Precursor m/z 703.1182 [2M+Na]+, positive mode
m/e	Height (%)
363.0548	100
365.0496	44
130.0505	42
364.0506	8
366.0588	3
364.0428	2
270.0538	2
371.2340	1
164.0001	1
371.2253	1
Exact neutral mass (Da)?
340.0648
Best-fit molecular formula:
C15H17ClN2O3S
Compute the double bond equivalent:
8
Translate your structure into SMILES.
CCOc1cc(C)c(Cl)cc1S(=O)(=O)Nc1ncccc1C
Instrument:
Bruker timsTOF Pro 2
Energy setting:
60 eV
Collision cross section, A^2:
257.5
